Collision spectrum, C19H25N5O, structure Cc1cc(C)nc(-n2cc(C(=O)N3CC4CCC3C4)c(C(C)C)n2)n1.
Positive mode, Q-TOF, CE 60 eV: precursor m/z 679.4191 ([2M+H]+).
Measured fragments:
STRONG, 30-100%:
340.2132
MEDIUM, 5-30%:
243.1241
WEAK, 0-5%:
217.1461 / 124.0750
Collision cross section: 264.5
